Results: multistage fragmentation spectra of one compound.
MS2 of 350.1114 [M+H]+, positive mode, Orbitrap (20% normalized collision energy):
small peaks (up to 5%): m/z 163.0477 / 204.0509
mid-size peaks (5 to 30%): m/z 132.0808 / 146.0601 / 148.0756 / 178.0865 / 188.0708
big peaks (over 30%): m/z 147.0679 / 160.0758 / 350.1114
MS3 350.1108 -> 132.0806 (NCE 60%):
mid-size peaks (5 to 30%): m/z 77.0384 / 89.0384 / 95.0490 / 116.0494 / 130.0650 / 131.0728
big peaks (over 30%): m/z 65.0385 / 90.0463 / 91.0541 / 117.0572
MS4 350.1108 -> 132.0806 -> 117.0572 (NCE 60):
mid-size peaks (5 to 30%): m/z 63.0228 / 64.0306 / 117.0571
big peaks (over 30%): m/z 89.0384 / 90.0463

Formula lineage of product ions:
C17H15F3N3O2+ -(C8H5F3N2O2)-> C9H10N+ -(CH3)-> C8H7N+
Formula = C17H14F3N3O2
Smiles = Cn1ccc2c(OCC(=O)Nc3ccc(C(F)(F)F)nc3)cccc21
Name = EiM08-38345
